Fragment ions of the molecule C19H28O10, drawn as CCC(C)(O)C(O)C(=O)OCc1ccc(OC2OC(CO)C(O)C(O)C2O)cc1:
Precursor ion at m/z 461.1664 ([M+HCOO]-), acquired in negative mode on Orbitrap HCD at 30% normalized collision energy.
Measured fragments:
strong (>30%): 44.9979 147.0661
